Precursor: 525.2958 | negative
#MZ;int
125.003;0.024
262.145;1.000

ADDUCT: [2M-H]-
FORMULA: C15H21NO3
GROUPS: carboxylic acid; alcohol; tertiary amine; benzene ring; piperidine
SMILES: CC1CC(C(=O)O)CN(Cc2ccc(CO)cc2)C1
INSTRUMENT: Bruker timsTOF Pro 2
COLLISION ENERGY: 20/40/60 eV combined
CCS: 216.7
